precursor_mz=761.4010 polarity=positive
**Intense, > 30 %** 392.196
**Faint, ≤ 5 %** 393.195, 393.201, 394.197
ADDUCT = [2M+Na]+
FORMULA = C21H27N3O3
INSTRUMENT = Bruker timsTOF Pro 2
COLLISION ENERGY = 60 eV
CCS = 286.3
